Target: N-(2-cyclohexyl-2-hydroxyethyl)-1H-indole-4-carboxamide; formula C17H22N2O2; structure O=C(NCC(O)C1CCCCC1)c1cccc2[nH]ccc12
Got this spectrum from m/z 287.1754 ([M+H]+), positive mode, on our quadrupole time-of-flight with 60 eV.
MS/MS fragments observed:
89.0389   197 / 116.0498   1000 / 144.0451   107
